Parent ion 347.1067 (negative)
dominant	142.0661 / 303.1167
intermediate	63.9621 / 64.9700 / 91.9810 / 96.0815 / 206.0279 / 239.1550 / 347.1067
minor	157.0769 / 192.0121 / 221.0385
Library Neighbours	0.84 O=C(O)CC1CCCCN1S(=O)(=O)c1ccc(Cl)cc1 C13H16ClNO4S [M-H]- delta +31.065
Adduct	[M-H]-
Neutral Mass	348.1144
Formula	C17H20N2O4S
Rdbe	9
Groups	carboxylic acid; sulfonamide; benzene ring; pyridine; pyrrolidine
Smiles	CCC1C(C(=O)O)CCN1S(=O)(=O)c1c(C)ccc2cccnc12
Name	2-ethyl-1-[(7-methylquinolin-8-yl)sulfonyl]pyrrolidine-3-carboxylic acid
Instrument	Orbitrap ID-X, MSn scans merged into one pseudo-MS2
Collision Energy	stepped or merged NCE 20/30/40/60
